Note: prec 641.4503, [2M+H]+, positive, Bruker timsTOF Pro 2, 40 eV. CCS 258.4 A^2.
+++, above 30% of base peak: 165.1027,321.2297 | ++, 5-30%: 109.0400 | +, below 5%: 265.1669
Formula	C17H28N4O2
Smiles	Cc1nn(C(C)(C)C)cc1C(=O)N1CCN(C)C2(CCOC2)C1
Name	9-(1-tert-butyl-3-methyl-1H-pyrazole-4-carbonyl)-6-methyl-2-oxa-6,9-diazaspiro[4.5]decane
